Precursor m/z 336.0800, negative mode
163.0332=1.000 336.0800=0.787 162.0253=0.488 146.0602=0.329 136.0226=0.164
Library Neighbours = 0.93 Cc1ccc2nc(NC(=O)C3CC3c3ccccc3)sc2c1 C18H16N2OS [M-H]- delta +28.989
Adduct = [M-H]-
Formula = C18H15N3O2S
Smiles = c12cc(C)ccc1nc(NC(=O)Cc1noc3ccc(C)cc13)s2
Instrument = Orbitrap ID-X, MSn scans merged into one pseudo-MS2
Collision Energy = NCE 20/30/40/60 merged
